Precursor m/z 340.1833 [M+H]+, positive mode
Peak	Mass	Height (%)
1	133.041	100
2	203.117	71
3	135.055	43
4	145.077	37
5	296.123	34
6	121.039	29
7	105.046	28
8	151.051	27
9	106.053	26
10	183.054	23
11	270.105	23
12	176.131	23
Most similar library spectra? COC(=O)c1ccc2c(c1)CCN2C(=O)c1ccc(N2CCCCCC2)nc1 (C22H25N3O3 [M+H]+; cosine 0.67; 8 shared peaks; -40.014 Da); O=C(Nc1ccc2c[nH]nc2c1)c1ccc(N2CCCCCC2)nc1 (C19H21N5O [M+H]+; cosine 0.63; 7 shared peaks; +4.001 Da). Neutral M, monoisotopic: 339.1758. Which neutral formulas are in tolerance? C17H23F2N3O2 (+0.6 ppm), C20H25N3S (-2.6 ppm), C23H21N3 (+7.3 ppm); 30 CHNOPSFCl formulas within 10 ppm. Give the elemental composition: C17H23F2N3O2. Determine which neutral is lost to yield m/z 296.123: C3H8. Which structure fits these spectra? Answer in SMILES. O=C(c1ccc(N2CCCCCC2)nc1)N1CC(F)(F)CC1CO. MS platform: Bruker timsTOF Pro 2. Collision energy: 60 eV. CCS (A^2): 184.3.
